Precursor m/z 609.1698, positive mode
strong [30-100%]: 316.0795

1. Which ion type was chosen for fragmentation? [2M+Na]+
2. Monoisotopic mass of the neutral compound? 293.0899
3. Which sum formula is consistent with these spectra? C14H15NO6
4. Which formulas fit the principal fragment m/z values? 316.0795 C14H15NNaO6+
5. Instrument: Bruker timsTOF Pro 2
6. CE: 20 eV
7. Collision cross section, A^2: 221.7
